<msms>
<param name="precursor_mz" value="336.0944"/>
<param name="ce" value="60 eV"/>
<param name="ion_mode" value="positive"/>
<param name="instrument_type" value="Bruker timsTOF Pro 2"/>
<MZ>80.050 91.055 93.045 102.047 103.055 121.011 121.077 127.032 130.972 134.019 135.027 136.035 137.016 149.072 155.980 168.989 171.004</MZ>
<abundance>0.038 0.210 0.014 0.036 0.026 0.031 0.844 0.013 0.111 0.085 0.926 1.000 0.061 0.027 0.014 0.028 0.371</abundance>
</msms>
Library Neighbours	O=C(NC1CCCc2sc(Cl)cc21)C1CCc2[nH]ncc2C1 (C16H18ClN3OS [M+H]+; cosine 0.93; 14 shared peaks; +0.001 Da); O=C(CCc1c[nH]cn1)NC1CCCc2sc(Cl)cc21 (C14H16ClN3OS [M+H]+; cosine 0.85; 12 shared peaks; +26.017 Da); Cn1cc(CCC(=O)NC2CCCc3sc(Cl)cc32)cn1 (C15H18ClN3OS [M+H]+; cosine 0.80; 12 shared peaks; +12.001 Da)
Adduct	[M+H]+
Candidate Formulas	C9H20F2N3O4PS (-2.7 ppm), C16H18ClN3OS (+3.6 ppm), C8H14ClF4N7O (-4.0 ppm), C12H16F2N3O4P (+7.4 ppm); 82 CHNOPSFCl formulas within 10 ppm
Formula	C16H18ClN3OS
Precursor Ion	C16H19ClN3OS+
Fragments	171.004 C8H8ClS+; 136.035 C8H8S+; 135.027 C8H7S+; 134.019 C8H6S+; 130.972 C5H4ClS+; 121.077 C7H9N2+; 121.011 C7H5S+; 80.050 C5H6N+
Name	N-(2-chloro-4,5,6,7-tetrahydro-1-benzothiophen-4-yl)-3-(2-methylpyrimidin-4-yl)propanamide
Smiles	Cc1nccc(CCC(=O)NC2CCCc3sc(Cl)cc32)n1
